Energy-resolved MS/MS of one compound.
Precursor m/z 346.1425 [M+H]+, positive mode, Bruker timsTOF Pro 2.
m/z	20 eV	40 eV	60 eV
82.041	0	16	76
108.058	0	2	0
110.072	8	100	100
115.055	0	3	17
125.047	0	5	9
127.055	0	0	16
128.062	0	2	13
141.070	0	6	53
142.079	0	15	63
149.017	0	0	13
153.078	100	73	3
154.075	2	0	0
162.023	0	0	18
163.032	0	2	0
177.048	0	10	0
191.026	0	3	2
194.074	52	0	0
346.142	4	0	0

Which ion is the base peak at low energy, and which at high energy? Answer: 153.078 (C6H9N4O+) and 110.072 (C5H8N3+), respectively.
{"fragments": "194.074 C11H13ClN+; 177.048 C11H10Cl+; 162.023 C10H7Cl+; 153.078 C6H9N4O+; 149.017 C9H6Cl+; 142.079 C11H10+; 141.070 C11H9+; 128.062 C10H8+", "formula": "C17H20ClN5O", "smiles": "CCn1ncnc1CNC(=O)N1CC=C(c2cccc(Cl)c2)CC1"}
